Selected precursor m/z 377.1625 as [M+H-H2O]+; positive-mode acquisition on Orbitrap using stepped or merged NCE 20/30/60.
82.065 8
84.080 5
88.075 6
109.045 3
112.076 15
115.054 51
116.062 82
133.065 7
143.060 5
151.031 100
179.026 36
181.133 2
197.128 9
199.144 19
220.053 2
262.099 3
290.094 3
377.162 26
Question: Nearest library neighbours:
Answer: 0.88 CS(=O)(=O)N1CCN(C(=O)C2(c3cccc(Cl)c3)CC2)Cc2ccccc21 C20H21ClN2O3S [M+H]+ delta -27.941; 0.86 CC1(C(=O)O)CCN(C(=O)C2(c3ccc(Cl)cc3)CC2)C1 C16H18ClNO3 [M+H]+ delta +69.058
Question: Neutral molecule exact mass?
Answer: 394.1659
Question: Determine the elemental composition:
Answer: C20H27ClN2O4
Question: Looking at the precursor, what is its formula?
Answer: C20H26ClN2O3+
Question: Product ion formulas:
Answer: 199.144 C10H19N2O2+, 197.128 C10H17N2O2+, 179.026 C10H8ClO+, 151.031 C9H8Cl+, 116.062 C9H8+, 115.054 C9H7+, 112.076 C6H10NO+, 82.065 C5H8N+
Question: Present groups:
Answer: amide; alcohol; benzene ring; piperidine; morpholine; aryl chloride
Question: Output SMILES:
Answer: c1ccc(C(O)(CC)C(=O)N2CCC(C(=O)N3CCOCC3)CC2)cc1Cl
